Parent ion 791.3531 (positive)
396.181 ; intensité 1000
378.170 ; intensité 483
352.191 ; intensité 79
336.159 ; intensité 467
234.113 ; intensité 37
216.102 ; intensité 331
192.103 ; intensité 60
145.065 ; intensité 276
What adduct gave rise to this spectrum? [2M+H]+
Anyone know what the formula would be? C23H25NO5
Identify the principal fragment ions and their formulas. 396.181 C23H26NO5+; 378.170 C23H24NO4+; 336.159 C21H22NO3+; 216.102 C13H14NO2+; 145.065 C10H9O+
What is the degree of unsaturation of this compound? 12
Structure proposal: COc1cc2c(cc1OC)C(CC(=O)O)N(C(=O)c1ccc3c(c1)CCC3)CC2
Instrument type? Bruker timsTOF Pro 2
Which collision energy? 40 eV
Collision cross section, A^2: 289.6
